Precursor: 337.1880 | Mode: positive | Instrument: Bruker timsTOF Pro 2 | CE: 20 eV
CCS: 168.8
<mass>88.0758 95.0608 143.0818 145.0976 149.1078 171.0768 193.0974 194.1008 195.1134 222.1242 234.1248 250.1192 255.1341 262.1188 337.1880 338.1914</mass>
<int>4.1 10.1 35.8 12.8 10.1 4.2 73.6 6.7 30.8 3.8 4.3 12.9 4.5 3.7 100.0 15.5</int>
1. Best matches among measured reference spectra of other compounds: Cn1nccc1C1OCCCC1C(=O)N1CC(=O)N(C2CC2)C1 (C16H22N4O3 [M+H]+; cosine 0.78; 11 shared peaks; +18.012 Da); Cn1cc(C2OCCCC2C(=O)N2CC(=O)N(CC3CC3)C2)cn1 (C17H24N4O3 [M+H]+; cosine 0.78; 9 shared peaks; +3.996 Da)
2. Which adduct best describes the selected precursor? [M+H]+
3. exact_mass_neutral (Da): 336.1798
4. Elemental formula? C16H24N4O4
5. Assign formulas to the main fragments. 255.1341 C12H19N2O4+, 250.1192 C12H16N3O3+, 195.1134 C10H15N2O2+, 193.0974 C10H13N2O2+, 149.1078 C9H13N2+, 145.0976 C6H13N2O2+, 143.0818 C6H11N2O2+, 95.0608 C5H7N2+
6. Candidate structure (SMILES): C(=O)(C1CCCOC1c1cnn(C)c1)N1CC(=O)N(CCOC)C1
